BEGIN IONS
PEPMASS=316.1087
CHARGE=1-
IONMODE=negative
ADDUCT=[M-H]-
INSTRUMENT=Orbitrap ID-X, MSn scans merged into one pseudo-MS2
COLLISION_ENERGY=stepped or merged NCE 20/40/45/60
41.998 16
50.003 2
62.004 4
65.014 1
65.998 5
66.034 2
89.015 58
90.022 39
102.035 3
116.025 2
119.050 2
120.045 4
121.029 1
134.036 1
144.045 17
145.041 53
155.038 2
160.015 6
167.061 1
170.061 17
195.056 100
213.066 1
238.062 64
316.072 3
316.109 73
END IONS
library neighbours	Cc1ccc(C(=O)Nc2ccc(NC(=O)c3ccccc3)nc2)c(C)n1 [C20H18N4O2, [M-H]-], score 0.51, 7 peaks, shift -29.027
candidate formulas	C9H21F2N5OS2 (+1.3 ppm), C19H15N3O2 (-1.4 ppm), C12H12FN9O (+3.4 ppm), C10H23NO8S (+4.9 ppm); 27 CHNOPSFCl formulas within 5 ppm
formula	C19H15N3O2
neutral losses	C6H6 (benzene) to 238.062
groups	amide, benzene ring, pyridine
smiles	O=C(Nc1cccc(NC(=O)c2ccccc2)n1)c1ccccc1
